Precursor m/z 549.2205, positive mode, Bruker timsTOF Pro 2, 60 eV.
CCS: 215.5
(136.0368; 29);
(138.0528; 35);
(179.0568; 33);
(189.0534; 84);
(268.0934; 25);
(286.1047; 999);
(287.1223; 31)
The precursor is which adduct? [2M+Na]+
Monoisotopic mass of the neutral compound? 263.1158
Give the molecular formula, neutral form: C14H17NO4
Annotate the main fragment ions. 286.1047 C14H17NNaO4+, 138.0528 C5H9NNaO2+
Q: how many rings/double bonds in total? 7
Canonical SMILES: c1cc(OCC(=O)N2CCCC2C(=O)O)ccc1C
